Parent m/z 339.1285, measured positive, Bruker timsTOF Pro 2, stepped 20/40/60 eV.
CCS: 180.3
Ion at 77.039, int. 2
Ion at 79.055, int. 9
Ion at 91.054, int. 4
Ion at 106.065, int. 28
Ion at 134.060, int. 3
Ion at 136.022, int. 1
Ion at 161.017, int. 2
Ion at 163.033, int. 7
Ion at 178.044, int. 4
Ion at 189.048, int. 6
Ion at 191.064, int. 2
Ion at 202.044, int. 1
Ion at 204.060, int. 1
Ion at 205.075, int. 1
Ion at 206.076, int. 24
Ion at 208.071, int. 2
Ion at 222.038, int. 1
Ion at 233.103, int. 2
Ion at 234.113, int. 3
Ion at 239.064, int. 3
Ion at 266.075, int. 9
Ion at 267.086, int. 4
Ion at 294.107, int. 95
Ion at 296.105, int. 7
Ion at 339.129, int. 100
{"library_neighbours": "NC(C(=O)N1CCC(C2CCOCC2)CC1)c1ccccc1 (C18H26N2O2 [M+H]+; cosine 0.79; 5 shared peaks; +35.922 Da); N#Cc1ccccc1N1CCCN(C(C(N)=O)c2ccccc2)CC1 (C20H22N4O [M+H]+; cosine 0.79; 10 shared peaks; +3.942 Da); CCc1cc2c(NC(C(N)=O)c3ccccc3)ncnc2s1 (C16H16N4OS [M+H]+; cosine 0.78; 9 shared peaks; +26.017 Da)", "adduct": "[M+H]+", "neutral_mass": "338.1201", "formula": "C18H18N4OS", "fragments": "294.107 C17H16N3S+; 266.075 C15H12N3S+; 206.076 C10H12N3S+; 189.048 C10H9N2S+; 163.033 C8H7N2S+; 106.065 C7H8N+; 91.054 C7H7+; 79.055 C6H7+", "smiles": "NC(=O)C(Nc1ncnc2sc3c(c12)CCCC3)c1ccccc1"}
